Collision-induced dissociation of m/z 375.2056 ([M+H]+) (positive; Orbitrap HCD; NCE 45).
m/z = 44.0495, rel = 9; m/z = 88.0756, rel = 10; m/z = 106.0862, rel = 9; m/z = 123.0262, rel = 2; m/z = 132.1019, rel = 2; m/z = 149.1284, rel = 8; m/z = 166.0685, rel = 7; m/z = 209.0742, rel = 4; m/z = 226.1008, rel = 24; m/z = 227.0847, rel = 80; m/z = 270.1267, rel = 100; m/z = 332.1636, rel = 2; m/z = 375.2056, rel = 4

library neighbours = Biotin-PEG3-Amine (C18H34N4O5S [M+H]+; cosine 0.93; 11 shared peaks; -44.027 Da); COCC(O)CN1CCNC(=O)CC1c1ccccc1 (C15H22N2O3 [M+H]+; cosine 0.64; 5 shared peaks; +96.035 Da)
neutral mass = 374.1988
formula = C16H30N4O4S
groups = amide; primary amine; urea; thioether
smiles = C(CNC(=O)CCCCC1SCC2NC(=O)NC21)OCCOCCN
